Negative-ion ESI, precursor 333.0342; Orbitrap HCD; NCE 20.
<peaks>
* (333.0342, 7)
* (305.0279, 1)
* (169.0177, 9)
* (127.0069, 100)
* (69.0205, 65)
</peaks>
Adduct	[M-H]-
Neutral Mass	334.0404
Candidate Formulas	C16H4F2N6O (0.0 ppm), C12H9F3N2O6 (+0.6 ppm), C13H11ClN6OS (+3.3 ppm); 56 CHNOPSFCl formulas within 5 ppm
Formula	C13H11ClN6OS
Fragments	169.0177 C7H6ClN2O-; 127.0069 C5H4ClN2-; 69.0205 CHN4-
Smiles	O=C(CC(c1ccsc1)n1cnnn1)Nc1ccc(Cl)cn1
